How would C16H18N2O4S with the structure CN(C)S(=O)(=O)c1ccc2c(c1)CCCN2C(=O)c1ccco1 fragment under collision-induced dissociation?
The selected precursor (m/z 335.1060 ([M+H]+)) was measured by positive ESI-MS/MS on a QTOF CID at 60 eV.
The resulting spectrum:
95.013 <100> "C5H3O2+"
132.081 <12> "C9H10N+"
170.097 <12> "C12H12N+"
130.066 <9> "C9H8N+"
142.066 <7> "C10H8N+"
184.076 <7> "C12H10NO+"
115.054 <6> "C9H7+"
154.065 <5> "C11H8N+"
117.057 <4>
226.087 <4> "C14H12NO2+"
128.063 <3>
173.084 <3> "C11H11NO+"
77.039 <3> "C6H5+"
155.072 <3>
103.055 <3> "C8H7+"
168.081 <2> "C12H10N+"
